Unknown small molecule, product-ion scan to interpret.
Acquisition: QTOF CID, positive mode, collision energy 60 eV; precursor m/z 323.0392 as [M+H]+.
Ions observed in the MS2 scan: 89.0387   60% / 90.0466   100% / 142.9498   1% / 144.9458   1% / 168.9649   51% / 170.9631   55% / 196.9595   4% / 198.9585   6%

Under [M+H]+, neutral M equals 323.0392 - 1.0073 = 322.0319 Da.
The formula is C14H15BrN2O2 (+0.7 ppm, RDBE 8).
Diagnostic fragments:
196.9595 C8H6BrO+, loss of C6H10N2O
168.9649 C7H6Br+, loss of C7H10N2O2
90.0466 C7H6+, loss of C7H10BrN2O2
89.0387 C7H5+, loss of C7H11BrN2O2
Compound: Cc1noc(C)c1N(C)C(=O)c1cccc(Br)c1C; Formula: C14H15BrN2O2
